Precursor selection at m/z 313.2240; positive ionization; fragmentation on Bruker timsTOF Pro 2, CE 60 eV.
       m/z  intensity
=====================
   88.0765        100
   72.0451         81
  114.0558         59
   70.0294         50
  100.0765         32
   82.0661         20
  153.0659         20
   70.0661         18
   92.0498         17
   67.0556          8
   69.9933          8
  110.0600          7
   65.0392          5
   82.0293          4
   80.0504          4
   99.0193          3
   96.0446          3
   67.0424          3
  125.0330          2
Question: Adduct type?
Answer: [M+H]+
Question: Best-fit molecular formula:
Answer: C15H28N4O3
Question: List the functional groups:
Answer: urea, piperidine, morpholine
Question: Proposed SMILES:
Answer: N1(C(=O)N(CC)CC)CCC(NC(=O)N2CCOCC2)CC1
